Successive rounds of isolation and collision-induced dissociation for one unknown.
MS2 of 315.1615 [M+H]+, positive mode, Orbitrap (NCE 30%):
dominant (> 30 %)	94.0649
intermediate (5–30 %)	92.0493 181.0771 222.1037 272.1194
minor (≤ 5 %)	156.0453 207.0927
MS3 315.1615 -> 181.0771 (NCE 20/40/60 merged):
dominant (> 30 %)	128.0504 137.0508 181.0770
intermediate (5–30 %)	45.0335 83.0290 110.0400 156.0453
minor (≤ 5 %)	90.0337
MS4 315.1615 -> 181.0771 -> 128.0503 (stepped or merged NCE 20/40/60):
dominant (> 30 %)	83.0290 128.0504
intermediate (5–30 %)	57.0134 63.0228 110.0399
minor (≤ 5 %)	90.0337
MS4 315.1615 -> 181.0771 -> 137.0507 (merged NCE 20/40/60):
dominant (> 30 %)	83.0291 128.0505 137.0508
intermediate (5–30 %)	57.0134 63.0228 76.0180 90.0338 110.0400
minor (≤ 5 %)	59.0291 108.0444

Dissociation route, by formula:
C17H20FN4O+ -(C8H10N2)-> C9H10FN2O+ -(C2H4O)-> C7H6FN2+
Formula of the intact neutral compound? C17H19FN4O. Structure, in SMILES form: Cc1nc(C(=O)N2CCN(Cc3cccnc3)CC2)ccc1F.
